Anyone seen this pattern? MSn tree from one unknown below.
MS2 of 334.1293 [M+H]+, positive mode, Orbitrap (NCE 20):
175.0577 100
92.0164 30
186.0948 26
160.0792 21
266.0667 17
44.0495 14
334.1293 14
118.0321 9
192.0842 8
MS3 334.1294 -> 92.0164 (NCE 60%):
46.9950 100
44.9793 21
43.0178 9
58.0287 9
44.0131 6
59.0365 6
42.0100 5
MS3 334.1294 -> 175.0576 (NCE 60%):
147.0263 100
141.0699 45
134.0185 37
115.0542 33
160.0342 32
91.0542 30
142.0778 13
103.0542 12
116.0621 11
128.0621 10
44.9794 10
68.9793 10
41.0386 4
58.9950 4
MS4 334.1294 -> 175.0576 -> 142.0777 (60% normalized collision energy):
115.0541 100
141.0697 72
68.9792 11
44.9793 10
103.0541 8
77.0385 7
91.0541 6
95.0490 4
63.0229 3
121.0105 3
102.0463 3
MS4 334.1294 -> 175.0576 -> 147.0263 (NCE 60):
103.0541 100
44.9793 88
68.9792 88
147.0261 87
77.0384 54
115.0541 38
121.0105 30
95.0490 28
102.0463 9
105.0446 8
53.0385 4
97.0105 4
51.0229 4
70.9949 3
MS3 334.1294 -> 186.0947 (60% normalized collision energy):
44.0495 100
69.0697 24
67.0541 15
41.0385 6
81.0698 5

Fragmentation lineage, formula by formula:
C18H24NOS2+ -(C16H18S)-> C2H6NOS+
C18H24NOS2+ -(C7H13NOS)-> C11H11S+ -(HS)-> C11H10+
C18H24NOS2+ -(C7H13NOS)-> C11H11S+ -(C2H4)-> C9H7S+
C18H24NOS2+ -(C9H8S)-> C9H16NOS+
Question: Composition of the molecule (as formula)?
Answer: C18H23NOS2
Question: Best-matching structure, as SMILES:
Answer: CC(Cc1csc2ccccc12)NC(=O)CSC1CCCC1
